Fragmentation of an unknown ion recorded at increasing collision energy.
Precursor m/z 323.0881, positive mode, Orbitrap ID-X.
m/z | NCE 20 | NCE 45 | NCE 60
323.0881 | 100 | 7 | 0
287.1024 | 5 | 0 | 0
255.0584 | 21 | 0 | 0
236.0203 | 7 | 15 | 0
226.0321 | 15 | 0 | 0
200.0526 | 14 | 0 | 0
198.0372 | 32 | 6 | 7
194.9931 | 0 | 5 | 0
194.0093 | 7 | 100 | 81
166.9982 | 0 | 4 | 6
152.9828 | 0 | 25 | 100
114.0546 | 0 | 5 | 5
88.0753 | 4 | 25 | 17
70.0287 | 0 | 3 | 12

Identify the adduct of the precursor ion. [M+H]+. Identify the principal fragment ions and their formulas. 236.0203 C11H10NOS2+; 194.0093 C9H8NS2+; 88.0753 C4H10NO+; 70.0287 C3H4NO+. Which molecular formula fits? C15H18N2O2S2. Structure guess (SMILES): Cc1nc(-c2cccs2)c(CCC(=O)N2CCOCC2)s1.
